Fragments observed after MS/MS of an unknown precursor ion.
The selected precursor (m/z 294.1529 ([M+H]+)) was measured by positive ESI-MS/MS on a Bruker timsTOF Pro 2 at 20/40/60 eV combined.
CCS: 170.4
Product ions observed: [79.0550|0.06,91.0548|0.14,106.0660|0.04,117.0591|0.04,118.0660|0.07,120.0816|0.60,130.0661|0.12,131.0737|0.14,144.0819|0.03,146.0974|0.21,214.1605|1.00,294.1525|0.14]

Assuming [M+H]+, subtracting the adduct gives 294.1529 - 1.0073 = 293.1456 Da for the neutral.
Mass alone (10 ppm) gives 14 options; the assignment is C16H23NO2S, error +2.3 ppm, RDBE 6.
My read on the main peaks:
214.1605 C15H20N+, loss of CH4O2S
146.0974 C10H12N+, loss of C6H12O2S
131.0737 C9H9N+, loss of C7H15O2S
130.0661 C9H8N+, loss of C7H16O2S
120.0816 C8H10N+, loss of C8H14O2S
118.0660 C8H8N+, loss of C8H16O2S
91.0548 C7H7+, loss of C9H17NO2S; benzyl/tropylium
Our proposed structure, CS(=O)(=O)Cc1ccccc1NCC1CCC2CC2C1, matches the formula C16H23NO2S.
